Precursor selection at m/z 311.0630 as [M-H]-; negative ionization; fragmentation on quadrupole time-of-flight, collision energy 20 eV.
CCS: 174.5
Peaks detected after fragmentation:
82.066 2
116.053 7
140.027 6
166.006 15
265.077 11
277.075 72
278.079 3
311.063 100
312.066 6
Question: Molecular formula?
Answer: C14H17ClN2O2S
Question: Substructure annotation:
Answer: amide, thioether, benzene ring, aryl chloride
Question: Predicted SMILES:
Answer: Cc1ccc(NC(=O)C(=O)N(C)C2CCSC2)c(Cl)c1
